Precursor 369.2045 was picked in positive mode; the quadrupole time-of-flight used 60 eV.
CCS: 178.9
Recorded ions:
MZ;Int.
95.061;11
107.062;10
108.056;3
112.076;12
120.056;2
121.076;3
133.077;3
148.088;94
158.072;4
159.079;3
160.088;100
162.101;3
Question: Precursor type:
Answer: [M+H]+
Question: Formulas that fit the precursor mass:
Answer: C21H27F3O2 (+2.5 ppm), C19H24N6O2 (+3.1 ppm), C17H34FO3PS (+6.0 ppm), C17H34Cl2N2O2 (-6.8 ppm); 54 CHNOPSFCl formulas within 10 ppm
Question: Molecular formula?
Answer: C19H24N6O2
Question: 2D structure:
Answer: c1(C2C(C)OCCN2Cc2cnc3nc(C)cc(C)n23)nc(C2CC2)no1
